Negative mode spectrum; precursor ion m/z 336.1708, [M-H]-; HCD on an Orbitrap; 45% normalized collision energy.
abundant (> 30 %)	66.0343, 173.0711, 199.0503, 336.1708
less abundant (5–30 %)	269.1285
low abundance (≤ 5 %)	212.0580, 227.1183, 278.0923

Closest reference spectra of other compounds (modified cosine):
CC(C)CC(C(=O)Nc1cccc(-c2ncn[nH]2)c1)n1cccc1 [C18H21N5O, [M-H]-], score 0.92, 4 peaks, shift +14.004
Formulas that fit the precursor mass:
C12H24F5N3O2 (-2.3 ppm), C20H23N3O2 (-2.8 ppm), C13H23N9S (-4.9 ppm); 15 CHNOPSFCl formulas within 5 ppm
Elemental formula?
C20H23N3O2
Fragment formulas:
199.0503 C11H7N2O2-; 173.0711 C10H9N2O-; 66.0343 C4H4N-
Detected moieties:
amide; benzene ring; pyridine
Compound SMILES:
Cc1cc(=O)[nH]c2cc(NC(=O)C(CC(C)C)n3cccc3)ccc12
